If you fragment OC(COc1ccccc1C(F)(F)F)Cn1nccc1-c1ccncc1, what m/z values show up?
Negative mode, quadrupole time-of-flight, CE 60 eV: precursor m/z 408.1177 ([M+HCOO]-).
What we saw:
Strong, over 30% | 161.0216 [C7H4F3O-]
Medium, 5 to 30% | 147.0815 / 162.0367
CCS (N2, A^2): 207.5
